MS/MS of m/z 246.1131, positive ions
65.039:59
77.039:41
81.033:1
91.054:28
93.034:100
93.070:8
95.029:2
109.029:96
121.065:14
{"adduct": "[M+H-CH3OH]+", "candidate_formulas": "C15H19NO4 (+2.3 ppm), C13H21F2NOS (+3.1 ppm), C13H24FNS2 (-5.0 ppm), C16H20FNS (+7.2 ppm), C8H16FN7O3 (+7.8 ppm); 16 CHNOPSFCl formulas within 10 ppm", "formula": "C15H19NO4", "smiles": "COC(=O)C1C2CCC(C2)C1NC(=O)c1ccc(C)o1", "instrument": "Bruker timsTOF Pro 2", "collision_energy": "60 eV", "ccs": "153.4"}
